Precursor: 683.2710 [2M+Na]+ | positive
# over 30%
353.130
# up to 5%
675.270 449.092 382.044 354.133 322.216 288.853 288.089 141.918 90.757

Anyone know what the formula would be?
C15H23FN2O3S
Instrument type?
Bruker timsTOF Pro 2
CE:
20 eV
CCS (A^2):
236.3
